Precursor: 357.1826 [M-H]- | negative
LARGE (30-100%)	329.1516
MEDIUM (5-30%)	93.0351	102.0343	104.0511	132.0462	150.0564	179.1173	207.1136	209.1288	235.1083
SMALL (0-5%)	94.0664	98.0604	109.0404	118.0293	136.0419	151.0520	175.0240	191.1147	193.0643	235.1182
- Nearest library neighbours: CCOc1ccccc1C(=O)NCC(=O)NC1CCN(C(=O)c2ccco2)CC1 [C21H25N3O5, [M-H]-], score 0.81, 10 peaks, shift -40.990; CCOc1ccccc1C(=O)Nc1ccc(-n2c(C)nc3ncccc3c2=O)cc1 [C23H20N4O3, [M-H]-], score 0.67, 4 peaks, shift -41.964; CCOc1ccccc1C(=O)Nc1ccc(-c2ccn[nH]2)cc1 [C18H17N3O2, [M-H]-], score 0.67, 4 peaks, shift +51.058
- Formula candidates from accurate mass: C20H26N2O4 (+1.7 ppm), C15H27ClN6O2 (+4.1 ppm), C13H31FN4O2S2 (+7.3 ppm); 55 CHNOPSFCl formulas within 10 ppm
- Based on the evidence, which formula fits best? C20H26N2O4
- Interpreted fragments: 329.1516 C18H21N2O4-; 235.1083 C12H15N2O3-; 209.1288 C11H17N2O2-; 150.0564 C8H8NO2-; 132.0462 C8H6NO-
- Output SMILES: CCOc1ccccc1C(=O)NCC(=O)NC1C2CCOC2C12CCC2
- MS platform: Bruker timsTOF Pro 2
- CE: 40 eV
- Collision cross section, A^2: 187.3
